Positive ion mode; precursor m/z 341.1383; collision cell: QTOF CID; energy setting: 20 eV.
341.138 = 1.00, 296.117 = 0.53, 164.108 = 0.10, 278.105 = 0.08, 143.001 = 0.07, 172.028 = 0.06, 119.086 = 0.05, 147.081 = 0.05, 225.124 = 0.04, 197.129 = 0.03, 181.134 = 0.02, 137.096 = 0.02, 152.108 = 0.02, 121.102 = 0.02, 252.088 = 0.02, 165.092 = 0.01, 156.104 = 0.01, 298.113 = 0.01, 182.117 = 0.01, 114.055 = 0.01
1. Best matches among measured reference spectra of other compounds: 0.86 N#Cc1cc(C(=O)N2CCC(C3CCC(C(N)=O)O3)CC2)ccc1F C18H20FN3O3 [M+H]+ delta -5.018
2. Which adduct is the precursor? [M+H]+
3. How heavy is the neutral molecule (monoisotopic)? 340.1302
4. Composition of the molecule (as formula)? C15H21ClN4O3
5. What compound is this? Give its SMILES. Cn1ncc(Cl)c1C(=O)N1CCC(C2CCC(C(N)=O)O2)CC1
